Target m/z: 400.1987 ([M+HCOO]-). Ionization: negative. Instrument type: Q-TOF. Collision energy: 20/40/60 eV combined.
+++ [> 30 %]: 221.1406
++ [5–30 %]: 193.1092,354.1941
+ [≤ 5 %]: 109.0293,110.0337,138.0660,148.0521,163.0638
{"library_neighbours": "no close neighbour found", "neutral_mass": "355.2008", "candidate_formulas": "C19H25N5O2 (-0.9 ppm), C16H34FNO2S2 (-2.8 ppm), C17H24F3N5 (+6.0 ppm); 31 CHNOPSFCl formulas within 10 ppm", "formula": "C19H25N5O2", "neutral_losses": "CH2O2 (formic acid from the adduct) to 354.1941", "groups": "urea, benzene ring, piperidine, pyrimidine", "smiles": "CCOc1cc(NC2CCN(C(=O)NCc3ccccc3)CC2)ncn1"}
